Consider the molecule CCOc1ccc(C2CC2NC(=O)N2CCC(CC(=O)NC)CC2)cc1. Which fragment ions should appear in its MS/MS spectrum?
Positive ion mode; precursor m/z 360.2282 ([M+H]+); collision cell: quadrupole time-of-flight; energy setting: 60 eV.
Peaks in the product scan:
82.0662 1000 C5H8N+
133.0657 917 C9H9O+
105.0705 868 C8H9+
107.0498 498 C7H7O+
79.0549 321 C6H7+
126.0916 310 C7H12NO+
83.0862 218 C6H11+
140.1079 205 C8H14NO+
81.0703 183 C6H9+
103.0549 181 C8H7+
98.0971 143 C6H12N+
115.0544 132 C9H7+
77.0390 132 C6H5+
95.0499 71 C6H7O+
83.0499 71 C5H7O+
124.0759 57 C7H10NO+
109.0652 54 C7H9O+
152.0715 54 C8H10NO2+
131.0496 53 C9H7O+
80.0498 44 C5H6N+
